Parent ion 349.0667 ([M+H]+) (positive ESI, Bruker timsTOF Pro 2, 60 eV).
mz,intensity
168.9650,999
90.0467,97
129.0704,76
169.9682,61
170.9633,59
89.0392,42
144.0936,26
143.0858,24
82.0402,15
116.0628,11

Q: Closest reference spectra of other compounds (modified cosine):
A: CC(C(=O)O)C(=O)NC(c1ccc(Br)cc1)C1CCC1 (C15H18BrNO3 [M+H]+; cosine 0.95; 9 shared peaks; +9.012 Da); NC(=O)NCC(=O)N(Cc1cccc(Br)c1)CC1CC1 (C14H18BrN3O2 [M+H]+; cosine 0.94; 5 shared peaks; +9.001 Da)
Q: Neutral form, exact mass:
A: 348.0586
Q: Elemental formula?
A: C15H17BrN4O
Q: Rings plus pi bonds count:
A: 9
Q: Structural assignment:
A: O=C(NCc1nnc[nH]1)C1(c2cccc(Br)c2)CCCC1
